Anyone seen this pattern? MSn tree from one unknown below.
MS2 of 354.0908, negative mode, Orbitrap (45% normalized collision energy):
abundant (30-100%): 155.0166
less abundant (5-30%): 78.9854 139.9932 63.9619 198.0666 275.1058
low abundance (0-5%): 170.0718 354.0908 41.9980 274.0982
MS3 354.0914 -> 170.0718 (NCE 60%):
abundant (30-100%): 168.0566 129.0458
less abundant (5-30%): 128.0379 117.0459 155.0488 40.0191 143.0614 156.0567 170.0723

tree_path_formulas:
C18H16N3O3S- -(C8H8O3S)-> C10H8N3-
Q: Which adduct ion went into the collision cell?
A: [M-H]-
Q: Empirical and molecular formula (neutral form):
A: C18H17N3O3S
Q: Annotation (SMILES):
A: Cn1ccnc1-c1cccc(NC(=O)c2ccc(S(C)(=O)=O)cc2)c1
